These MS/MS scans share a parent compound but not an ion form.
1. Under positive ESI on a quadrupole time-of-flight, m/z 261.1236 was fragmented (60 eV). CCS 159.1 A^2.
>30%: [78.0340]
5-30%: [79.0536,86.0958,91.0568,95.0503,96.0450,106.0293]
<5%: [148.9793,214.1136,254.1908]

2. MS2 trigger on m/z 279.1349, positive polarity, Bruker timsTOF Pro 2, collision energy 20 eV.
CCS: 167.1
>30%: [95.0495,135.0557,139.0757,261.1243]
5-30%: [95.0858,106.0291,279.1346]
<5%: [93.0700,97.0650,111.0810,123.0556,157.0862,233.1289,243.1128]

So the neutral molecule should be 278.1269 from 261.1236 as [M+H-H2O]+, 278.1276 from 279.1349 as [M+H]+.
Formula: C14H18N2O4
Fragments: from the [M+H-H2O]+ precursor, 106.0293 C6H4NO+, 96.0450 C5H6NO+, 95.0503 C6H7O+, 79.0536 C6H7+, 78.0340 C5H4N+
Smiles: O=C(NCC(C(=O)O)C1CCOCC1)c1ccccn1
